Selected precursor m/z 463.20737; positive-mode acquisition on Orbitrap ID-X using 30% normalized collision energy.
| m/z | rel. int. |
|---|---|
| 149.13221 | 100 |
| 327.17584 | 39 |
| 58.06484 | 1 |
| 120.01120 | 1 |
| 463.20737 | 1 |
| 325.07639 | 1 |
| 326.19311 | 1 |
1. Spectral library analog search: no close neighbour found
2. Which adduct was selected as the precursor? [M+H]+
3. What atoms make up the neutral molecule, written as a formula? C24H31FN2O4S
4. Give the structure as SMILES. O=C(NS(=O)(=O)N1CCC1)c1cc(C2CC2)c(OCC23CC4CC(CC(C4)C2)C3)cc1F
